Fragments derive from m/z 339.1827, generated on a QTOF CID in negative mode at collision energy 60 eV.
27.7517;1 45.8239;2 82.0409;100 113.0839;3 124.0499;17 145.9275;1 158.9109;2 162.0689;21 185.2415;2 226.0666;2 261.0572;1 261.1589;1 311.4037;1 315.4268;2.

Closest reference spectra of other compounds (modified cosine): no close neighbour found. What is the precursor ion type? [M-H]-. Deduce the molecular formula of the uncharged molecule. C19H24N4O2. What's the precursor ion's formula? C19H23N4O2-. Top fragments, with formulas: 162.0689 C8H8N3O-; 124.0499 C5H6N3O-; 82.0409 C3H4N3-. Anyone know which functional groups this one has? amide, benzene ring, pyrazole. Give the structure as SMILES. c1ccccc1C(CC(=O)Nc1ccnn1C1CCCC1)NC(C)=O. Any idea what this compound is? N-(1-cyclopentyl-1H-pyrazol-5-yl)-3-acetamido-3-phenylpropanamide.
